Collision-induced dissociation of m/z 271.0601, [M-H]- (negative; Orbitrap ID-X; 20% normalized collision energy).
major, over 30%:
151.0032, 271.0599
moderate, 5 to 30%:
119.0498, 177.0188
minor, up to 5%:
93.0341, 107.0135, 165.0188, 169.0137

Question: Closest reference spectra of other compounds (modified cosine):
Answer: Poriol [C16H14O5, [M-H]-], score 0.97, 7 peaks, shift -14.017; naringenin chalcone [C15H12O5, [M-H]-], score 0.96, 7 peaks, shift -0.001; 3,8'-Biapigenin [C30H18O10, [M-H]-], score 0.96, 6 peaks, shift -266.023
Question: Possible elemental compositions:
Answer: C8H15ClF2N4S (-0.1 ppm), C9H21O3PS2 (+1.5 ppm), C7H16N2O7S (-1.6 ppm), C15H12O5 (-4.0 ppm); 18 CHNOPSFCl formulas within 5 ppm
Question: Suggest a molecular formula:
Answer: C15H12O5
Question: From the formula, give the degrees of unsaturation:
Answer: 10
Question: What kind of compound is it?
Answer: Flavonoids / Flavans
Question: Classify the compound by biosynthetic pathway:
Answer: Shikimates and Phenylpropanoids > Flavonoids
Question: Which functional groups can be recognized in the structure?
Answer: ketone; phenol; benzene ring
Question: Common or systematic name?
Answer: naringenin
Question: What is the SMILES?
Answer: O=C1CC(c2ccc(O)cc2)Oc2cc(O)cc(O)c21
Question: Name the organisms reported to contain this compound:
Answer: Solanum lycopersicum, Prunus persica, Prunus avium, among others
